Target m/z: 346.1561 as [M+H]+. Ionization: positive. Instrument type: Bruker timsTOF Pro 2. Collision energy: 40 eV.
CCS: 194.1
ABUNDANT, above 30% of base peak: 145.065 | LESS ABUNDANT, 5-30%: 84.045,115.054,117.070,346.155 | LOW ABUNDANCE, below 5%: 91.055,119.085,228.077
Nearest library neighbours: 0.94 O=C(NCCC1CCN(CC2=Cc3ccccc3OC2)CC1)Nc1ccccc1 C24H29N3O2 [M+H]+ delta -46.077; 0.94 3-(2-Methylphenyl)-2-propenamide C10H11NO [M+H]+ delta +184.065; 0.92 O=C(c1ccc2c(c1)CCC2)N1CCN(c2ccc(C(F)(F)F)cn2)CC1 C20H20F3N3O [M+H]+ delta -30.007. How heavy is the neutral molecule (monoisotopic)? 345.1477. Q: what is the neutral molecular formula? C21H19N3O2. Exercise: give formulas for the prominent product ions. 228.077 C12H10N3O2+; 145.065 C10H9O+; 117.070 C9H9+; 115.054 C9H7+; 91.055 C7H7+. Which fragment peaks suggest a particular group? 91.055 = benzyl/tropylium. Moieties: amide; benzene ring; pyrimidine. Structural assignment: Cc1cc(=O)[nH]c(-c2cccc(NC(=O)c3ccc4c(c3)CCC4)c2)n1.
